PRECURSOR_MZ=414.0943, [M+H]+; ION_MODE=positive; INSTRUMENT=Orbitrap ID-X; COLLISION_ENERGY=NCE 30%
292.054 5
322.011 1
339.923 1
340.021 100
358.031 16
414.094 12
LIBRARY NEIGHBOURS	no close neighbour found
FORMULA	C20H19N3O3S2
SMILES	CC(C)(C)S(=O)(=O)c1cc2c(Nc3ccc4scnc4c3)ccnc2cc1O
